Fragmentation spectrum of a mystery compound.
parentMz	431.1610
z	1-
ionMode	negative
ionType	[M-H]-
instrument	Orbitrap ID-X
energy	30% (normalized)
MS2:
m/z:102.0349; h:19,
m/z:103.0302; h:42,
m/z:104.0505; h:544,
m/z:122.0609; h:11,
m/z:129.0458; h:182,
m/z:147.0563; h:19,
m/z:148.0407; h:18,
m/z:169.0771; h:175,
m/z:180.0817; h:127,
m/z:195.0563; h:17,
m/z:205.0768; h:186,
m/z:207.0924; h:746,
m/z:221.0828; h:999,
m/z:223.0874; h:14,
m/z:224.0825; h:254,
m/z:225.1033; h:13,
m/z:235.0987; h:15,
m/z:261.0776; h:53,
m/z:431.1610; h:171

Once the [M-H]- adduct is accounted for, M = 431.1610 + 1.0073 = 432.1683 Da.
With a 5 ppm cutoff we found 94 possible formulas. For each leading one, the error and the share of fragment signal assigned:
C11H27ClFN10O3P +1.2 ppm, 92%
C20H25ClN6O3 +1.4 ppm, 98%
C19H25N6O4P +1.8 ppm, 100%
C18H24N8O3S -2.2 ppm, 100%
C26H20N6O -3.7 ppm, 99%
Tied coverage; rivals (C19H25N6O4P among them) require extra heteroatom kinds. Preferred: C26H20N6O, -3.7 ppm, RDBE 20.
Can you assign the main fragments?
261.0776 C15H9N4O-, loss of C11H10N2
221.0828 C13H9N4-, loss of C13H10N2O
169.0771 C11H9N2-, loss of C15H10N4O
129.0458 C8H5N2-, loss of C18H14N4O
103.0302 C6H3N2-, loss of C20H16N4O
Substructures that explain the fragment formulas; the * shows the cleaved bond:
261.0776 *C(=O)Cn1nnc(-c2ccncc2)c1-c1ccccc1
221.0828 *n1nnc(-c2ccncc2)c1-c1ccccc1
169.0771 *Nc1ccc(-c2ccccc2)cn1
Pretty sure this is IWP-O1, C26H20N6O, SMILES O=C(Cn1nnc(-c2ccncc2)c1-c1ccccc1)Nc1ccc(-c2ccccc2)cn1.
